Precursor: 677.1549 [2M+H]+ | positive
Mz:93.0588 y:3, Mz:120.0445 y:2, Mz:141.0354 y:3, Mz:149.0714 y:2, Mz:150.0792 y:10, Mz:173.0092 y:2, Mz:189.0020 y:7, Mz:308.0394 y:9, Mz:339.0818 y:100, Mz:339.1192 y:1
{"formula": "C15H15FN2O4S", "fragments": "189.0020 C7H6FO3S+, 150.0792 C8H10N2O+", "groups": "amide, methoxy, aniline nitrogen, sulfonamide, benzene ring, aryl fluoride", "smiles": "CNC(=O)c1cccc(NS(=O)(=O)c2ccc(OC)cc2F)c1", "instrument": "Bruker timsTOF Pro 2", "collision_energy": "stepped 20/40/60 eV", "ccs": "244.4"}
